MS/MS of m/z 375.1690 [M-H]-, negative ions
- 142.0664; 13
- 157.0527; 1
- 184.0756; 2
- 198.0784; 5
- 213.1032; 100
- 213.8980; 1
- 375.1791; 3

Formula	C19H20N8O
Fragments	213.1032 C13H13N2O-, 142.0664 C10H8N-
Smiles	Cc1nn(-c2ccccc2)c(C)c1C1COCCN1c1nccn2nnnc12
Instrument	Bruker timsTOF Pro 2
Collision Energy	20/40/60 eV combined
Ccs	193.6
